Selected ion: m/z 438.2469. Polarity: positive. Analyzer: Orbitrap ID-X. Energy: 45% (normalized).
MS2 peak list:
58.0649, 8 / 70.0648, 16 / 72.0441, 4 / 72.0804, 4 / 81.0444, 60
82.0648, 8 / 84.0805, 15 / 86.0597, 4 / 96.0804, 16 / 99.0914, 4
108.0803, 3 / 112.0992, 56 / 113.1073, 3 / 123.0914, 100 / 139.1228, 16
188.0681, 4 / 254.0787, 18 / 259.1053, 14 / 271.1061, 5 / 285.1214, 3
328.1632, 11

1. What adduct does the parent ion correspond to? [M+H]+
2. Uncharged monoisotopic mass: 437.2402
3. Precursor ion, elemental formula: C22H31F3N5O+
4. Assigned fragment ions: 123.0914 C7H11N2+; 112.0992 C6H12N2+; 81.0444 C4H5N2+
5. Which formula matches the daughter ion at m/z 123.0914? C7H11N2+
6. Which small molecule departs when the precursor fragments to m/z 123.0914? C15H20F3N3O
7. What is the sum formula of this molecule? C22H30F3N5O
8. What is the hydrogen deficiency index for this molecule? 9
9. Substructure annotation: amide, tertiary amine, benzene ring, imidazole, trifluoromethyl
10. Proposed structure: CC(C(=O)Nc1ccccc1C(F)(F)F)N1CCCN(Cc2nccn2C(C)C)CC1
